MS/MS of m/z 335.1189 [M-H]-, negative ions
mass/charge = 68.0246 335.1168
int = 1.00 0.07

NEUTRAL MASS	336.1256
FORMULA	C15H20N4O3S
SMILES	CC(=O)c1ccc(S(=O)(=O)NC(Cn2nccn2)C(C)C)cc1
INSTRUMENT	Orbitrap ID-X
COLLISION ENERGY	20% (normalized)
